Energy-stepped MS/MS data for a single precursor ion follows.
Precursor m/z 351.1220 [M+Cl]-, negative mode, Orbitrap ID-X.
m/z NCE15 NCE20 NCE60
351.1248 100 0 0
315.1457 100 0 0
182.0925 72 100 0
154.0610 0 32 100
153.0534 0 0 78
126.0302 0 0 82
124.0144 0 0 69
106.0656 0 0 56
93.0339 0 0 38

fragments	315.1457 C16H19N4O3-, 106.0656 C7H8N-
formula	C16H20N4O3
smiles	CCOc1ncc(NC(=O)Nc2ccccc2C)c(OCC)n1
